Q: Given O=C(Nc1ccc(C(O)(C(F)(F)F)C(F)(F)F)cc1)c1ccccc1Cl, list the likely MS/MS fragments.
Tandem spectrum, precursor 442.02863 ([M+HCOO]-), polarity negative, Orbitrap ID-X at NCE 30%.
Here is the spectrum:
intense (30-100%) at m/z 396.02148 [C16H9ClF6NO2-].
moderate (5-30%) at m/z 284.01382 / 112.98518.
